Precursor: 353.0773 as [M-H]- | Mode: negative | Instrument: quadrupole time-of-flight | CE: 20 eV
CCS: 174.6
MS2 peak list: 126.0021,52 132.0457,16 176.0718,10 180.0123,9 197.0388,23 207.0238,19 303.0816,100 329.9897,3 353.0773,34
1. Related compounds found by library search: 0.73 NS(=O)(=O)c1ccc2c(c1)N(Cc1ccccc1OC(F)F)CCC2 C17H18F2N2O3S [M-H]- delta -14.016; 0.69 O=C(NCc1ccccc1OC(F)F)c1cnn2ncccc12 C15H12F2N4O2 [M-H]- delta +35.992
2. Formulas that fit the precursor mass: C15H18ClF3O4 (0.0 ppm), C16H16F2N2O3S (-1.1 ppm), C14H10F4N6O (-1.8 ppm), C14H11ClN10 (-3.1 ppm), C14H21F2O4PS (-5.8 ppm); 127 CHNOPSFCl formulas within 10 ppm
3. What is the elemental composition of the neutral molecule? C16H16F2N2O3S
4. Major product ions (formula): 303.0816 C15H15N2O3S-, 197.0388 C8H9N2O2S-, 176.0718 C10H10NO2-, 132.0457 C8H6NO-, 126.0021 C5H4NOS-
5. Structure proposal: c1cscc1C(=O)NCCC(=O)NCc1ccccc1OC(F)F
